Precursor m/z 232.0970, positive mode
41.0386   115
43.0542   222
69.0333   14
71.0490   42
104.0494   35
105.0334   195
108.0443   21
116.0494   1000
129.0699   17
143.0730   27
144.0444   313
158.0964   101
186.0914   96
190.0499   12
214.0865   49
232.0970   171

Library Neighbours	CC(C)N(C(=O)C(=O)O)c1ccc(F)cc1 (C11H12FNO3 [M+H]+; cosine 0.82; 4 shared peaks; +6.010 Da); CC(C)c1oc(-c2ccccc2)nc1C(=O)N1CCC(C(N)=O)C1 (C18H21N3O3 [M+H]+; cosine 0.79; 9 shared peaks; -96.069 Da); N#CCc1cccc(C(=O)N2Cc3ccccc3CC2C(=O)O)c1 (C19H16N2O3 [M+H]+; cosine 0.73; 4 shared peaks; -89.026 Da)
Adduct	[M+H]+
Formula	C13H13NO3
Precursor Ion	C13H14NO3+
Fragments	158.0964 C11H12N+, 144.0444 C9H6NO+, 116.0494 C8H6N+, 43.0542 C3H7+, 41.0386 C3H5+
Smiles	CC(C)c1oc(-c2ccccc2)nc1C(=O)O
Instrument	Orbitrap ID-X
Collision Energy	NCE 45%
